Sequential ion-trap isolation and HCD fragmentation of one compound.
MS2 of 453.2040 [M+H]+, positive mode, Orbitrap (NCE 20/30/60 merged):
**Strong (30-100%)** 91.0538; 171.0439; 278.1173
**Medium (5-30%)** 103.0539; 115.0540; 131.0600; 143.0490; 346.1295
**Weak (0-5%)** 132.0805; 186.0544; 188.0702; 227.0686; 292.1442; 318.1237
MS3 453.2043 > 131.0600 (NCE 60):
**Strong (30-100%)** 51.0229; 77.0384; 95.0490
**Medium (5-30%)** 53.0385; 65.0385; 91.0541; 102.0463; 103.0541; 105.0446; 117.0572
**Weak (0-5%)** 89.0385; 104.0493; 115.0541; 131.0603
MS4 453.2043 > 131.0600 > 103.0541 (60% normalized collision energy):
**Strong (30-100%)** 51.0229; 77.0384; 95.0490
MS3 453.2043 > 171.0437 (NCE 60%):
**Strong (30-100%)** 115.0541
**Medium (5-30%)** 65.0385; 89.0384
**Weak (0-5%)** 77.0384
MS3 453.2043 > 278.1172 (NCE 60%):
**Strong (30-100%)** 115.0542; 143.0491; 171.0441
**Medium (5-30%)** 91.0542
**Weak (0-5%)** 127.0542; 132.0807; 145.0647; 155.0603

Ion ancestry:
C26H25N6O2+ -(C8H9N5)-> C18H16NO2+
Which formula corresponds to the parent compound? C26H24N6O2. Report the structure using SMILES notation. CC1=C(C(=O)Nc2ccccc2C)C(c2ccccc2OCc2ccccc2)n2nnnc2N1.
